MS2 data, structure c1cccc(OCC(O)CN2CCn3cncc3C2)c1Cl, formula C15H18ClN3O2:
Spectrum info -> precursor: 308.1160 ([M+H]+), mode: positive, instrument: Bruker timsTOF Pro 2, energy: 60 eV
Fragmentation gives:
over 30%: 122.0718; 108.0686; 95.0607; 83.0604; 81.0447. 5 to 30%: 164.1189; 136.0877; 108.0558; 107.0609; 96.0555; 94.0402; 77.0384. up to 5%: 120.0563; 119.0603; 111.0005; 98.0964; 80.0492; 69.0450; 68.0496; 68.0370.
